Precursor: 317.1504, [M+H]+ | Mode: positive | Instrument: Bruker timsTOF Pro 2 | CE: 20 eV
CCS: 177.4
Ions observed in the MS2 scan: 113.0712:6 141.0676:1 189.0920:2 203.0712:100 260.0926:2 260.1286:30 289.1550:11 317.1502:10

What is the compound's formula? C17H20N2O4. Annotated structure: COc1cc(C)cc2c(C)c(C(=O)N3CC(=O)NC(C)C3)oc12.
